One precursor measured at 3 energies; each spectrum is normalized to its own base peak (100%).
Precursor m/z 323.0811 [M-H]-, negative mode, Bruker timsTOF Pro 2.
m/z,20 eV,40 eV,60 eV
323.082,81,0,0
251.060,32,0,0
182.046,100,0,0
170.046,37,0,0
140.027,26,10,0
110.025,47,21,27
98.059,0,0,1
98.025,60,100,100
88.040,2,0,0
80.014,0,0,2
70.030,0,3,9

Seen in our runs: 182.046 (C8H8NO4-) tops the low-energy scan, 98.025 (C4H4NO2-) tops the high-energy scan.
Peak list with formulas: 251.060 C12H12ClN2O2-; 182.046 C8H8NO4-; 170.046 C7H8NO4-; 140.027 C7H7ClN-; 110.025 C5H4NO2-; 98.025 C4H4NO2-
Anyone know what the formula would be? C15H17ClN2O4
SMILES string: Cc1ccc(Cl)cc1N1CC(C(=O)NCCC(=O)O)CC1=O
Structure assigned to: 3-{[1-(5-chloro-2-methylphenyl)-5-oxopyrrolidin-3-yl]formamido}propanoic acid
